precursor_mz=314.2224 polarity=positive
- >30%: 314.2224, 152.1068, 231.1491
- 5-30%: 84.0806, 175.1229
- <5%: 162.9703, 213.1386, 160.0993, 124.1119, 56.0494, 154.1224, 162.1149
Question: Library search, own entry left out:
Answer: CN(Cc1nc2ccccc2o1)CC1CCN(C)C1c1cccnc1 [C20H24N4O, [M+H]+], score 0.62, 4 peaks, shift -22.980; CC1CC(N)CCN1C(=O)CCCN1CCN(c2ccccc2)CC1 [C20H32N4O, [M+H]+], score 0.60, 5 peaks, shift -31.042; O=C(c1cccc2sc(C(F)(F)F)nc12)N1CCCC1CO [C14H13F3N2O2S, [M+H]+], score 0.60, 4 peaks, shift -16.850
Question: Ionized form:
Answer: [M+H]+
Question: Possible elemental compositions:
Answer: C19H27N3O (-0.9 ppm), C14H27F4N3 (+3.2 ppm), C12H24FN9 (+4.0 ppm); 6 CHNOPSFCl formulas within 5 ppm
Question: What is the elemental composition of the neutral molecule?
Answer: C19H27N3O
Question: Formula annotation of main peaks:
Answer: 231.1491 C14H19N2O+; 152.1068 C9H14NO+; 84.0806 C5H10N+
Question: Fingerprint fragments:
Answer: 84.0806 = tetrahydropyridinium (piperidine type)
Question: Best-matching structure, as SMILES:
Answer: N1(CC#CCOC2CCNCC2)CCN(c2ccccc2)CC1
Question: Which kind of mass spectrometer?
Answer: Orbitrap ID-X
Question: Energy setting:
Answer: NCE 20%
